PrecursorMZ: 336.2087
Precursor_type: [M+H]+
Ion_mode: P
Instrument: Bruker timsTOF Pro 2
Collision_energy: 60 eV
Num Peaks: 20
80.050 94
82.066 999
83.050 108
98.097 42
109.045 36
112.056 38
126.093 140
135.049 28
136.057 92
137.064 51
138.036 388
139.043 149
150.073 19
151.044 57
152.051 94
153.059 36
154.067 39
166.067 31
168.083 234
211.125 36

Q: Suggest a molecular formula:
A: C18H26FN3O2
Q: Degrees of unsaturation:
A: 7
Q: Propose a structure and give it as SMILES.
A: COc1cc(F)ccc1N1CCN(C(=O)CC2CCNCC2)CC1
